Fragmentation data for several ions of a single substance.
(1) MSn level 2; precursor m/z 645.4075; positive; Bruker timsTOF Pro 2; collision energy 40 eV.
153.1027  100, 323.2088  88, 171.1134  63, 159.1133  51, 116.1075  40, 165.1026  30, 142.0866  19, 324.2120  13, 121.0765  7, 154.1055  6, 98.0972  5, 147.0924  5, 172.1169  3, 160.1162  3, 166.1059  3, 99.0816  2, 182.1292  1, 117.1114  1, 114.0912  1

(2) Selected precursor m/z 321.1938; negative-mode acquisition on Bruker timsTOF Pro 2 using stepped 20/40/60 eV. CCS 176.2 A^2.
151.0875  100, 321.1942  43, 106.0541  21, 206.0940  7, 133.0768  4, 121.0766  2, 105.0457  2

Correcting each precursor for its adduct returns 322.2001 from 645.4075 as [2M+H]+; 322.2011 from 321.1938 as [M-H]-.
Q: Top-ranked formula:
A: C16H26N4O3
Q: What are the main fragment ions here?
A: from the [M-H]- precursor, 206.0940 C10H12N3O2-; 151.0875 C8H11N2O-; 133.0768 C8H9N2-; 106.0541 C6H6N2-
Q: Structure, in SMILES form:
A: CC1C(O)CCCN1C(=O)NCC1CCCOC1c1cn[nH]c1
